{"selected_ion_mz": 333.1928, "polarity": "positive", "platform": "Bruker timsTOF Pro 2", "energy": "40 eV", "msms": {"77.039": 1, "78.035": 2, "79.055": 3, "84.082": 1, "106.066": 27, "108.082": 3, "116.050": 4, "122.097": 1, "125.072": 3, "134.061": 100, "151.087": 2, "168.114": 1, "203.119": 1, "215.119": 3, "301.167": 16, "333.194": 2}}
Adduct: [M+H]+. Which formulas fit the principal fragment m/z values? 301.167 C16H21N4O2+, 134.061 C8H8NO+, 106.066 C7H8N+. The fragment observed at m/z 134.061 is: C8H8NO+. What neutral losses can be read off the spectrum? CH4O (methanol) to 301.167. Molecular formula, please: C17H24N4O3. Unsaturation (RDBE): 8. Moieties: amide; methoxy; urea; pyridine; piperidine. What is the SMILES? CCc1cnccc1C(=O)N1CCC2C(C1)NC(=O)N2CCOC.
